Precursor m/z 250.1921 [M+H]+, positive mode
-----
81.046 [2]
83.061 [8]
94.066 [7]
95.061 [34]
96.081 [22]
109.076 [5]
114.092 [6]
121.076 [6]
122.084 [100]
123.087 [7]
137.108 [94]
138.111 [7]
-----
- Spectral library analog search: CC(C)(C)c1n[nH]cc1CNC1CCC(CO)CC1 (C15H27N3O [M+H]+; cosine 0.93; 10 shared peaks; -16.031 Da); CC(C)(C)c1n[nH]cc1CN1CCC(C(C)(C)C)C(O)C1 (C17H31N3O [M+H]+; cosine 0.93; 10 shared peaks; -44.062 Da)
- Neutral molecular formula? C14H23N3O
- Compound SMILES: CC(C)(C)c1n[nH]cc1CN1CC(O)C2(CC2)C1
- Which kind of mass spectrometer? Bruker timsTOF Pro 2
- Which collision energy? 40 eV
- Collision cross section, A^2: 162.6
